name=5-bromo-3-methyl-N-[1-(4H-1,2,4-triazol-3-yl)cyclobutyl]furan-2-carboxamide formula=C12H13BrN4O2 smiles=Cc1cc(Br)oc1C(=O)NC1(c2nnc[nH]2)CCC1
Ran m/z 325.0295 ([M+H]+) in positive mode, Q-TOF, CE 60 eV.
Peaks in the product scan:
++ 5 to 30%:
80.038, 80.050, 82.041, 94.041, 120.056
+++ over 30%:
78.035, 95.061, 107.048, 122.072, 130.949, 186.940
CCS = 168.6
